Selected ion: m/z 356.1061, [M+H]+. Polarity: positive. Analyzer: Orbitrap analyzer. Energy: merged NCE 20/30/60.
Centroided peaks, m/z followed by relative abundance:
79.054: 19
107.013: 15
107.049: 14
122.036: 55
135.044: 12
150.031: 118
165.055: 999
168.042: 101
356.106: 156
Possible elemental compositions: C9H21Cl2F2N5O3 (-0.4 ppm), C18H17N3O3S (-0.7 ppm), C16H11F2N7O (-1.4 ppm), C26H13NO (-2.5 ppm); 46 CHNOPSFCl formulas within 5 ppm
Which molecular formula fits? C18H17N3O3S
MS2 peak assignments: 165.055 C9H9O3+, 150.031 C8H6O3+, 122.036 C7H6O2+
Canonical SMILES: COc1cccc(OC)c1C(=O)Nc1nnc(-c2ccccc2C)s1
